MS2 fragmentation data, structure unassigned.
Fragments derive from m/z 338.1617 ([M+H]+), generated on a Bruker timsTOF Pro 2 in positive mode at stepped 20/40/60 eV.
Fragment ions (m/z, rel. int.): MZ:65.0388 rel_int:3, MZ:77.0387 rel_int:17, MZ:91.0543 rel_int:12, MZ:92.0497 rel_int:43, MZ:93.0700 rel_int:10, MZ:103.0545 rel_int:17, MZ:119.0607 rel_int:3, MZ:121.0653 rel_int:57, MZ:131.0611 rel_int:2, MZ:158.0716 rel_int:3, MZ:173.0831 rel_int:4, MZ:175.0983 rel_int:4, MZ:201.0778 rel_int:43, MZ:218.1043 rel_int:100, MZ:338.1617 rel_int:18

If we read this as [M+H]+, the neutral should be 338.1617 - 1.0073 = 337.1544 Da.
Accurate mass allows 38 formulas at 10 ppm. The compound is C18H19N5O2 (+1.6 ppm, 12 rings plus double bonds).
What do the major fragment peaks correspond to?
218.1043 C10H12N5O+, loss of C8H8O
201.0778 C10H9N4O+, loss of C8H11NO
121.0653 C8H9O+, loss of C10H11N5O
103.0545 C8H7+, loss of C10H13N5O2
92.0497 C6H6N+, loss of C12H14N4O2
91.0543 C7H7+, loss of C11H13N5O2; benzyl/tropylium
77.0387 C6H5+, loss of C12H15N5O2; phenyl
Here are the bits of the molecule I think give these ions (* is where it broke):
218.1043 *NC(=O)Nc1cnn(Cc2ccccn2)c1
201.0778 *C(=O)Nc1cnn(Cc2ccccn2)c1
121.0653 *C(C)c1cccc(O)c1
103.0545 *c1cccc(C(*)C)c1
So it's CC(NC(=O)Nc1cnn(Cc2ccccn2)c1)c1cccc(O)c1, which fits C18H19N5O2.
